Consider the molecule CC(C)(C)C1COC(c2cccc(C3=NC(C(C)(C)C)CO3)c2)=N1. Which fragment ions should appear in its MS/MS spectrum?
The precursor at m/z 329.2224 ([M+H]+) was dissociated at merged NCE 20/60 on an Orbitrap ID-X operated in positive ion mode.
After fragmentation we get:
55.054; I=8 C4H7+ / 57.070; I=5 C4H9+ / 83.085; I=2 C6H11+ / 91.054; I=11 C7H7+ / 124.039; I=4 / 145.052; I=6 C9H7NO+ / 148.039; I=5 / 202.122; I=30 C13H16NO+
203.130; I=3 C13H17NO+ / 217.146; I=5 / 229.134; I=2 C14H17N2O+ / 230.118; I=26 C14H16NO2+ / 271.144; I=3 C16H19N2O2+ / 297.172; I=2 C19H23NO2+ / 329.223; I=100 C20H29N2O2+
